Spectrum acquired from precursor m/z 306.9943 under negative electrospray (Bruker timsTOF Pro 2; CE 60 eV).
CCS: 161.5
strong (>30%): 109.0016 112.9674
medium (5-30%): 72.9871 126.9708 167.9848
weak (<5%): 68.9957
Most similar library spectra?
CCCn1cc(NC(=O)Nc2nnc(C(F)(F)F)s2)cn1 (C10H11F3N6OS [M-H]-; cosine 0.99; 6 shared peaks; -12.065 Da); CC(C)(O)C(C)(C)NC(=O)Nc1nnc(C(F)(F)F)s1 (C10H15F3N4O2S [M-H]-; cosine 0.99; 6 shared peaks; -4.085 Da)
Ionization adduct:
[M-H]-
exact_mass_neutral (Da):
308.0013
State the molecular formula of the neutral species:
C9H7F3N4OS2
Q: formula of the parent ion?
C9H6F3N4OS2-
Assign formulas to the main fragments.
167.9848 C3HF3N3S-; 68.9957 CF3-
How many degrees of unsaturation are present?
7
Structure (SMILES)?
O=C(NCc1cccs1)Nc1nnc(C(F)(F)F)s1
